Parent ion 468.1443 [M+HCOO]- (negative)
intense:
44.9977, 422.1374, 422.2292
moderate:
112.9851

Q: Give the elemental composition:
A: C22H22ClN5O2
Q: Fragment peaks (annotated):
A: 422.1374 C22H21ClN5O2-
Q: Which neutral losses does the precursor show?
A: CH2O2 (formic acid from the adduct) to 422.1374
Q: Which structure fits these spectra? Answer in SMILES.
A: C(=O)(CC1N=C(c2ccc(Cl)cc2)c2cc(OC)ccc2-n2c(C)nnc21)NCC
Q: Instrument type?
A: Orbitrap ID-X
Q: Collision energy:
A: NCE 20%
